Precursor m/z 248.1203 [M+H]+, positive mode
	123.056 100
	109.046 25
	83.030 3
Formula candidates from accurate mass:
C15H18ClN (+1.0 ppm), C13H14FN3O (+3.8 ppm), C8H14F5N3 (+9.0 ppm), C10H18FN3OS (-9.9 ppm); 11 CHNOPSFCl formulas within 10 ppm
Q: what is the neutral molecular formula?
C13H14FN3O
Precursor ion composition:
C13H15FN3O+
Structure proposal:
Cc1cc(C(=O)NCc2cccc(F)c2)nn1C
Compound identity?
N-[(3-fluorophenyl)methyl]-1,5-dimethyl-1H-pyrazole-3-carboxamide
Which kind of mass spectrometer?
Bruker timsTOF Pro 2
Energy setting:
40 eV
Collision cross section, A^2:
157.8
